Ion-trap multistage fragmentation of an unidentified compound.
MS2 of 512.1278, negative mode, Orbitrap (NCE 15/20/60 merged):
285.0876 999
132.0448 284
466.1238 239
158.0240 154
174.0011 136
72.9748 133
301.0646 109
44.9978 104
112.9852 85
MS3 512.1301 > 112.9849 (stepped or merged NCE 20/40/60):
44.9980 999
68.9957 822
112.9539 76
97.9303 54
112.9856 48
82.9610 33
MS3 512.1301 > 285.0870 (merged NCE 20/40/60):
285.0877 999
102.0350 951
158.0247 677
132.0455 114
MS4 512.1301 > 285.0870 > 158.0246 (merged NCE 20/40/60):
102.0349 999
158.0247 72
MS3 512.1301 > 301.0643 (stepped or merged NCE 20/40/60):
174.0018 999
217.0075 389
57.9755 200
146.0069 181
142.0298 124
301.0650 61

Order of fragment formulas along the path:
C25H23FN3O6S- -(C10H10FNO3)-> C15H13N2O3S-
{"adduct": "[M+HCOO]-", "formula": "C24H22FN3O4S", "smiles": "C(=O)(CSc1nc2c(oc3ccccc32)c(=O)n1CC1CCCO1)NCc1ccc(F)cc1"}
